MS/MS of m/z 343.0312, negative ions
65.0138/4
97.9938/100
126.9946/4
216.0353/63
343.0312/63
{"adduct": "[M-H]-", "formula": "C17H13ClN2O2S", "fragments": "216.0353 C13H9ClO-; 97.9938 C3H2N2S-", "groups": "amide; benzene ring; thiazole; aryl chloride", "smiles": "O=C(Nc1nccs1)c1ccc(COc2ccc(Cl)cc2)cc1", "instrument": "Orbitrap ID-X", "collision_energy": "NCE 20/30/45/60 merged"}
